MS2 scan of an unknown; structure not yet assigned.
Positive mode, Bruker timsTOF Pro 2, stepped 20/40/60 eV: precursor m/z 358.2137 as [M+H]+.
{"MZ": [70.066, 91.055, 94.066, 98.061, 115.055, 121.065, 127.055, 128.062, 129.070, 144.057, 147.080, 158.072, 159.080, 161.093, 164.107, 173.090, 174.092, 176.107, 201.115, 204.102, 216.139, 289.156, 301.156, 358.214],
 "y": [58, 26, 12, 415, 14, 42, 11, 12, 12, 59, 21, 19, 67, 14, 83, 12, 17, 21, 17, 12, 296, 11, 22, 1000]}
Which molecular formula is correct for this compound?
C20H27N3O3
Structure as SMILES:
c1ccc(OC)cc1C1C(NC(=O)C2CCC(=O)N2C)CCN1C1CC1
